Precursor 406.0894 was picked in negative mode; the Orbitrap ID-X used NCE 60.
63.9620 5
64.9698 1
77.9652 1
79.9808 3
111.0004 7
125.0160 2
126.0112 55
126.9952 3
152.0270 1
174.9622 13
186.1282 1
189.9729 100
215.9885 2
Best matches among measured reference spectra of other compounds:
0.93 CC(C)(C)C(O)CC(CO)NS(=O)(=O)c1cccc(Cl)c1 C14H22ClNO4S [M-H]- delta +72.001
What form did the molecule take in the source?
[M-H]-
What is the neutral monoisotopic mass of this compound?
407.0958
Formulas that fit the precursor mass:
C9H18F5N3O9 (+0.9 ppm), C17H16F2N5O3P (+2.0 ppm), C20H22ClNO4S (+2.1 ppm), C11H27ClN5O3PS2 (-3.6 ppm); 94 CHNOPSFCl formulas within 5 ppm
Suggest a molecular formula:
C20H22ClNO4S
Annotated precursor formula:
C20H21ClNO4S-
Exercise: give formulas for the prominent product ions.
189.9729 C6H5ClNO2S-; 174.9622 C6H4ClO2S-; 111.0004 C6H4Cl-
Inferred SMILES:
Cc1ccc2c(c1CCC(=O)O)CCC(NS(=O)(=O)c1ccc(Cl)cc1)C2
Proper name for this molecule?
terutroban
